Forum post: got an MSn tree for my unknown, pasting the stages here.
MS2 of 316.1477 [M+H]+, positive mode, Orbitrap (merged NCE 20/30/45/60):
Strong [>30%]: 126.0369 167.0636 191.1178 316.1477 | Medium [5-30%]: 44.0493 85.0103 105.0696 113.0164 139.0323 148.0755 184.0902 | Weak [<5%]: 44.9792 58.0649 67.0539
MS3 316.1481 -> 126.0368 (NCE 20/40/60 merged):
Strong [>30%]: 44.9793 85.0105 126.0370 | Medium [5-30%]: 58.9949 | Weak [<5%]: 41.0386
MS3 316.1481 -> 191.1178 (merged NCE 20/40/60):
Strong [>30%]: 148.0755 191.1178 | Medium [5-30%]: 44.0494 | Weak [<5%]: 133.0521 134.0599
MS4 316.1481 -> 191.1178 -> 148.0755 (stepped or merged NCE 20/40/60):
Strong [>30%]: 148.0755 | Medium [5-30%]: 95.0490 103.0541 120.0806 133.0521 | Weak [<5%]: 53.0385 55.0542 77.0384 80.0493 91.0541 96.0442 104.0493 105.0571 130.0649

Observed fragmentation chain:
C17H22N3OS+ -(C11H14N2O)-> C6H8NS+
C17H22N3OS+ -(C6H7NS)-> C11H15N2O+ -(C2H5N)-> C9H10NO+
formula	C17H21N3OS
smiles	Cc1nc(C)c(CN2CC3CC(C2)c2cccc(=O)n2C3)s1
